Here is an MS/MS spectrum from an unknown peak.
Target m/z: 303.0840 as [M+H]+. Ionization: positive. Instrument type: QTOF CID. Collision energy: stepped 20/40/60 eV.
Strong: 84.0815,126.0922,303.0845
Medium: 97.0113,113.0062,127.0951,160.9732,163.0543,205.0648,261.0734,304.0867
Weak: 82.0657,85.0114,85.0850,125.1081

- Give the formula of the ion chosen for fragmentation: C12H19N2O3S2+
- Annotation, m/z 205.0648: C7H13N2O3S+
- Which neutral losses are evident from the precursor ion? C2H2O (ketene) to 261.0734
- What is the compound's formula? C12H18N2O3S2
- What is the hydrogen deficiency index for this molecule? 5
- Predicted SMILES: CC(=O)N1CCC(NS(=O)(=O)c2ccc(C)s2)CC1
- Which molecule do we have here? N-(1-acetylpiperidin-4-yl)-5-methylthiophene-2-sulfonamide
